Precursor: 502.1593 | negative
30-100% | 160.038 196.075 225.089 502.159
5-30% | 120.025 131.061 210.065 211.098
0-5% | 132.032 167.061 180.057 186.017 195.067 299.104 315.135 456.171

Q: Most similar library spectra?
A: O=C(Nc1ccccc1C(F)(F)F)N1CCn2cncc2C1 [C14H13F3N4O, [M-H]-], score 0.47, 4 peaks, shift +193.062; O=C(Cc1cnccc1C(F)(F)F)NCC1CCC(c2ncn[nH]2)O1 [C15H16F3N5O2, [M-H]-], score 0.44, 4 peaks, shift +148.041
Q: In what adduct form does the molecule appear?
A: [M-H]-
Q: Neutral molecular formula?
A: C26H20F3N7O
Q: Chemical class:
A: Benzenoids > Benzene and substituted derivatives > Anilides
Q: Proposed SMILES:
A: Cc1ccc(C(=O)Nc2cccc(C(F)(F)F)c2)cc1Nc1nc(-c2cccnc2)nc2nn(C)cc12
Q: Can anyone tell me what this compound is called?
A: NVP-BHG712 isomer
Q: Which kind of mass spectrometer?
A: Orbitrap ID-X, MSn scans merged into one pseudo-MS2
Q: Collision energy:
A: stepped or merged NCE 20/40/60
